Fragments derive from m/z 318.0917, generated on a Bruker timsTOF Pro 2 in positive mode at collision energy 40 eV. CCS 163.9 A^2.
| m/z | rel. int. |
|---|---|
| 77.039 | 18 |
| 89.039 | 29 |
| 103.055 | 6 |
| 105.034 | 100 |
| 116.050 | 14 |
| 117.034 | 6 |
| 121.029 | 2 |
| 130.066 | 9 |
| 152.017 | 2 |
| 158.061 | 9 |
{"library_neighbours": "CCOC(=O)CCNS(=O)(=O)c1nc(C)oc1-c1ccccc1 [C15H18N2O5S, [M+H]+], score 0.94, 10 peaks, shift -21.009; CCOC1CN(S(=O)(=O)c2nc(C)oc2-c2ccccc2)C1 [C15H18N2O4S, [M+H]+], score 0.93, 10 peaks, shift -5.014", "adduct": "[M+H]+", "neutral_mass": "317.0834", "formula": "C15H15N3O3S", "fragments": "158.061 C10H8NO+, 130.066 C9H8N+, 116.050 C8H6N+, 77.039 C6H5+", "diagnostic_ions": "77.039 = phenyl", "smiles": "Cc1nc(S(=O)(=O)N(CC#N)C2CC2)c(-c2ccccc2)o1"}
